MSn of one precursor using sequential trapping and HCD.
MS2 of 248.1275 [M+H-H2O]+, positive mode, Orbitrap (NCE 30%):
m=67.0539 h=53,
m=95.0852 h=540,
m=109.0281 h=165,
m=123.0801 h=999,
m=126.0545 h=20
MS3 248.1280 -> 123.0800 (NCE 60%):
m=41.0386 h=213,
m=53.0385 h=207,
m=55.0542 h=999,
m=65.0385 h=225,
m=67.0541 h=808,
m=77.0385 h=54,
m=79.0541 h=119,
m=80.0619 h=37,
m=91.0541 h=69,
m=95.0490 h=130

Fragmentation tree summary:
C14H18NO3+ -(C6H7NO2)-> C8H11O+
formula	C14H19NO4
smiles	C1CCC(NC(=O)c2ccoc2C)C(C(=O)O)CC1
